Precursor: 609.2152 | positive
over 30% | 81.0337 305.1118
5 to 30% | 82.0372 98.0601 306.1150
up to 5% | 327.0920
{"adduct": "[2M+H]+", "formula": "C13H15F3N2O3", "fragments": "98.0601 C5H8NO+, 81.0337 C5H5O+", "smiles": "CN1C(=O)CCC1C(=O)N(Cc1ccco1)CC(F)(F)F", "instrument": "Bruker timsTOF Pro 2", "collision_energy": "20/40/60 eV combined", "ccs": "238.6"}
